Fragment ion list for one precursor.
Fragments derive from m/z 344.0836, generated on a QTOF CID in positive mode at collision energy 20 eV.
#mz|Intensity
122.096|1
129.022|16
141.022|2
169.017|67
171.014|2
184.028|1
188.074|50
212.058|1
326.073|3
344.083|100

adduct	[M+H]+
neutral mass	343.0757
precursor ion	C14H19ClN3O3S+
fragments	188.074 C8H14NO2S+, 169.017 C7H6ClN2O+, 129.022 C5H6ClN2+
formula	C14H18ClN3O3S
rdbe	7
groups	amide, tertiary amine, pyridine, aryl chloride
smiles	O=C(CN1CCS(=O)(=O)CC1C1CC1)Nc1ccc(Cl)cn1
name	N-(5-chloropyridin-2-yl)-2-(3-cyclopropyl-1,1-dioxo-1lambda6-thiomorpholin-4-yl)acetamide
